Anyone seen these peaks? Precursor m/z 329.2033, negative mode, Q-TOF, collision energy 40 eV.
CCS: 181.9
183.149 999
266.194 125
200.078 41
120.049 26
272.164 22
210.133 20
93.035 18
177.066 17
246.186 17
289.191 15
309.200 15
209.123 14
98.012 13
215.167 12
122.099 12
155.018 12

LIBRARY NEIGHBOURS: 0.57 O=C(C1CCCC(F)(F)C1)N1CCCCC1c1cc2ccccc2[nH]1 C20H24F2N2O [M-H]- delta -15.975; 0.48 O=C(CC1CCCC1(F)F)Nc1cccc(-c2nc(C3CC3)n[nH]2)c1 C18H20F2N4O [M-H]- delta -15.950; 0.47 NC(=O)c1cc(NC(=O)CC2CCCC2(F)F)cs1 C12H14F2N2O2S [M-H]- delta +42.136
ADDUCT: [M-H]-
CANDIDATE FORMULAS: C20H27FN2O (-0.5 ppm), C17H28F2N2O2 (-4.0 ppm), C20H30N2S (-7.2 ppm), C14H29F3N2O3 (-7.4 ppm); 17 CHNOPSFCl formulas within 10 ppm
FORMULA: C17H28F2N2O2
SMILES: NC(=O)CN(CCC1CCCCC1)C(=O)C1CCCC(F)(F)C1
